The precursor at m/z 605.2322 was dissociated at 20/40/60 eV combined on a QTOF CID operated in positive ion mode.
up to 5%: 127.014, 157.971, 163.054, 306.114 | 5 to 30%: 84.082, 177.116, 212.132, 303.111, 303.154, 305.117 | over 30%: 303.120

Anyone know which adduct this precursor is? [2M+H]+
Molecular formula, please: C13H22N2O2S2
SMILES: CC(C)(C)c1ccc(S(=O)(=O)NC2CCCNC2)s1
